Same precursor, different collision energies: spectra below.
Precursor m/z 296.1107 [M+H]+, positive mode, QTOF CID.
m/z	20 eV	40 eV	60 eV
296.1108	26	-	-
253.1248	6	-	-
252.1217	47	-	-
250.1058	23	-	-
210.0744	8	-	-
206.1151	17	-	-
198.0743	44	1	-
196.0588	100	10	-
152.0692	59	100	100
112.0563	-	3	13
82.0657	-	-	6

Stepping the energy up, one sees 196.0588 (C7H9F3NO2+) lose its lead to 152.0692 (C6H9F3N+).
{"formula": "C12H16F3NO4", "name": "1-[(cyclopropylmethoxy)carbonyl]-4-(trifluoromethyl)piperidine-2-carboxylic acid", "smiles": "O=C(O)C1CC(C(F)(F)F)CCN1C(=O)OCC1CC1"}
